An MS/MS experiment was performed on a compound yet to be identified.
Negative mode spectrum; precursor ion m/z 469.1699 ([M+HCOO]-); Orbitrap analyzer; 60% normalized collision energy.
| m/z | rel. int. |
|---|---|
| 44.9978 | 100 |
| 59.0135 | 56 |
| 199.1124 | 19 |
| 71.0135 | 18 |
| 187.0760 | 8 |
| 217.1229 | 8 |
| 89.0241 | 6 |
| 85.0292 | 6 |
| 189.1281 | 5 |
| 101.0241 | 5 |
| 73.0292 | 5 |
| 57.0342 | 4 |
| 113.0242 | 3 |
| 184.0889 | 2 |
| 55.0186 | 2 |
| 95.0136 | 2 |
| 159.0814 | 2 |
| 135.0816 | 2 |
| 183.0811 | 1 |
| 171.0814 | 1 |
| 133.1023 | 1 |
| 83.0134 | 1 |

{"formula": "C21H28O9", "class": "Organooxygen compounds / Carbohydrates and carbohydrate conjugates", "name": "Crepidiaside B", "smiles": "CC1=C2C(=O)C=C(COC3OC(CO)C(O)C(O)C3O)C2C2OC(=O)C(C)C2CC1", "main_family": "Asteraceae"}
